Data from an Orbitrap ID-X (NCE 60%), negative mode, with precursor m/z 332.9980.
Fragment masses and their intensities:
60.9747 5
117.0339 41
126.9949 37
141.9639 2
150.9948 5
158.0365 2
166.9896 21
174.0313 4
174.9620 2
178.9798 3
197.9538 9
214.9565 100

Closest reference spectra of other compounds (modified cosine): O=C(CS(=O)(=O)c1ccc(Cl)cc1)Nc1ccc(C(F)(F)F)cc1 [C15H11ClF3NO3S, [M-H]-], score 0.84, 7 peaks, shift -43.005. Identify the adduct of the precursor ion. [M-H]-. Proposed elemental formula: C16H11ClO4S. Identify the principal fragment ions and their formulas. 214.9565 C8H4ClO3S-, 197.9538 C8H3ClO2S-, 178.9798 C8H3O3S-, 117.0339 C8H5O-, 60.9747 CHOS-. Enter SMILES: O=C(CS(=O)(=O)c1ccc(Cl)cc1)c1cc2ccccc2o1.
